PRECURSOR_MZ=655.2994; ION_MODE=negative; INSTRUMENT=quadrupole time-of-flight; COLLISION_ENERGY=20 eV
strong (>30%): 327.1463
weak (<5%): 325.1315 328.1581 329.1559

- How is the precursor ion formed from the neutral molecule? [2M-H]-
- Formula: C17H20N4O3
- What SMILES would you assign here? COc1ccnc(N2CCN(C(=O)c3cc(C)nc(O)c3)CC2)c1
